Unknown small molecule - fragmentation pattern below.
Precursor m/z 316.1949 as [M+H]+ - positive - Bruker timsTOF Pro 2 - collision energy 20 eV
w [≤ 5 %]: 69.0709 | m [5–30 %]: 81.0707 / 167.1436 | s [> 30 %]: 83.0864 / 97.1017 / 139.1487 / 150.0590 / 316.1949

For [M+H]+ the neutral molecule weighs 316.1949 - 1.0073 = 315.1876.
14 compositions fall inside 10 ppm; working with C16H29NO3S (+2.6 ppm; RDBE 3).
Formulas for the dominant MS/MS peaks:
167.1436 C11H19O+, loss of C5H11NO2S
150.0590 C5H12NO2S+, loss of C11H18O
139.1487 C10H19+, loss of C6H11NO3S
97.1017 C7H13+, loss of C9H17NO3S
83.0864 C6H11+, loss of C10H19NO3S
81.0707 C6H9+, loss of C10H21NO3S
The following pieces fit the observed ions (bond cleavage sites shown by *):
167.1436 *C(=O)C1CCC(CCCC)CC1
150.0590 *NCCC1CS(=O)(=O)C1
139.1487 *C1CCC(CCCC)CC1
81.0707 *C1CCC(*)CC1
ID: C1(CCCC)CCC(C(=O)NCCC2CS(=O)(=O)C2)CC1  FORMULA: C16H29NO3S
